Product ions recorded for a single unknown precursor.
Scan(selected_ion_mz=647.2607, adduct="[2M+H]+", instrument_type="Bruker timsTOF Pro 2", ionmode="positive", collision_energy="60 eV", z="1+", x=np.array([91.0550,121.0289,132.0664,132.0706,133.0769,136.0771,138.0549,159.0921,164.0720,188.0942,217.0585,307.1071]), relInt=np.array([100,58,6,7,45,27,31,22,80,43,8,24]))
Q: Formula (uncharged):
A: C18H17N3O3
Q: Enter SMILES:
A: CC(Oc1ccc(C(N)=O)cc1)c1nc(Cc2ccccc2)no1
Q: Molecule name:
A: 4-[1-(3-benzyl-1,2,4-oxadiazol-5-yl)ethoxy]benzamide
